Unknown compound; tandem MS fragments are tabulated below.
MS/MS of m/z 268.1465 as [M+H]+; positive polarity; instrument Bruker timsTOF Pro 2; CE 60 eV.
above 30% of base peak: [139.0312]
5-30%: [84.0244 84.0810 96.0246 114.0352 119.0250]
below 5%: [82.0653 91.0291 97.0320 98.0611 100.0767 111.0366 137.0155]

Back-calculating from [M+H]+, 268.1465 - 1.0073 yields a neutral mass of 267.1392 Da.
Q: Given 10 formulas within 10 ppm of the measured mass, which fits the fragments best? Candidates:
C14H22NO2P +1.5 ppm, 80%
C13H18FN3O2 +3.4 ppm, 100%
C13H21N3OS -4.9 ppm, 86%
Unlike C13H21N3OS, C13H18FN3O2 can explain m/z 111.0366, namely as C5H4FN2+.
Fragment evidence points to C13H18FN3O2; deviation +3.4 ppm, 6 rings plus double bonds.
My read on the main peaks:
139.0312 C6H4FN2O+, loss of C7H15NO
96.0246 C5H3FN+, loss of C8H16N2O2
91.0291 C5H3N2+, loss of C8H16FNO2
84.0810 C5H10N+, loss of C8H9FN2O2
Cleavage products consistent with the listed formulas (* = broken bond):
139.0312 *C(=O)Nc1ccncc1F
96.0246 *c1ccncc1F
91.0291 *Nc1ccncc1*
84.0810 *CC1CCN(*)C1
Taken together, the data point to CCOCC1CCN(C(=O)Nc2ccncc2F)C1 (C13H18FN3O2).
Closely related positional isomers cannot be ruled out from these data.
